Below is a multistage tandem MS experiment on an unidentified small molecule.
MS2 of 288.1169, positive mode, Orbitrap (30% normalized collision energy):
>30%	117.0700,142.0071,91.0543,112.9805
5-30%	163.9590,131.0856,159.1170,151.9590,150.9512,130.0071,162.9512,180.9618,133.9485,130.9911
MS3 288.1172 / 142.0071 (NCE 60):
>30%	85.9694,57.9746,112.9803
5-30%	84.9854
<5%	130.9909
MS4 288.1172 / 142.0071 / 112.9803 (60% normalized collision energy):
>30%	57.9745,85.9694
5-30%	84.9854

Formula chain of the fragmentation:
C15H18N3OS+, minus C11H14 gives C4H4N3OS+, minus CH3N gives C3HN2OS+
adduct: [M+H]+
formula: C15H17N3OS
smiles: O=C(c1cnsn1)N1CCCC1CCc1ccccc1
